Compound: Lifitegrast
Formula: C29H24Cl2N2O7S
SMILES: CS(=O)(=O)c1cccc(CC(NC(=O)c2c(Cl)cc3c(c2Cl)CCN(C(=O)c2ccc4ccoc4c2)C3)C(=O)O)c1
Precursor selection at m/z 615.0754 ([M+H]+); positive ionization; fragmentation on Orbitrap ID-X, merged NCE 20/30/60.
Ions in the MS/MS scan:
mz_array = [89.0381,107.0487,135.0437,145.0281,227.9976,372.0183];
intensity_array = [0.05,0.03,0.02,1.00,0.11,0.17];
label = ["C7H5+","","","","C10H8Cl2NO+","C19H12Cl2NO3+"]
